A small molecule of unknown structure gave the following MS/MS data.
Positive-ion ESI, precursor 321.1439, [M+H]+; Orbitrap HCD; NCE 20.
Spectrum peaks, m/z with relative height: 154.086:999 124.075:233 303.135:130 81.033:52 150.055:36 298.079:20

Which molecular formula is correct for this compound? C16H20N2O5. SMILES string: COc1cccc(NC(=O)NCC(C)(O)c2ccco2)c1OC.
